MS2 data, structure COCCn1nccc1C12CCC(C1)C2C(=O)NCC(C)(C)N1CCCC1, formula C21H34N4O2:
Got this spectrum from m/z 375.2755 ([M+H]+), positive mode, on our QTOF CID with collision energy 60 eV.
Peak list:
159.092:100[C10H11N2+] 133.076:96[C8H9N2+] 173.109:51[C11H13N2+] 201.103:49[C12H13N2O+] 157.077:48[C10H9N2+] 145.077:48[C9H9N2+] 130.065:41[C9H8N+] 131.061:41[C8H7N2+] 158.084:40[C10H10N2+] 119.061:40[C7H7N2+] 107.061:38[C6H7N2+] 131.074:31[C9H9N+]
Collision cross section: 187.3
